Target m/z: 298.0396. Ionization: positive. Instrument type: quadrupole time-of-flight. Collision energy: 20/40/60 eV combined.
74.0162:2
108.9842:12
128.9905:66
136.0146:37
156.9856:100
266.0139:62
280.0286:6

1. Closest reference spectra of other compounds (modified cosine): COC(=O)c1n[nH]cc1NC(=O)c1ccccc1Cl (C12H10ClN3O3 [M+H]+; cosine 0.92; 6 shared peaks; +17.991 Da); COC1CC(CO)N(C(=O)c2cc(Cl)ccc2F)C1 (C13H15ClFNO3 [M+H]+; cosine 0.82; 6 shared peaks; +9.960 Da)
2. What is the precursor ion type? [M+H]+
3. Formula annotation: C12H9ClFN3O3
4. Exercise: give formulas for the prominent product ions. 266.0139 C11H6ClFN3O2+; 156.9856 C7H3ClFO+; 136.0146 C5H2N3O2+; 128.9905 C6H3ClF+; 108.9842 C6H2Cl+
5. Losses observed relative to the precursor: CH4O (methanol) to 266.0139
6. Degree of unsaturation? 9
7. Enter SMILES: c1(F)ccc(C(=O)Nc2cn[nH]c2C(=O)OC)cc1Cl
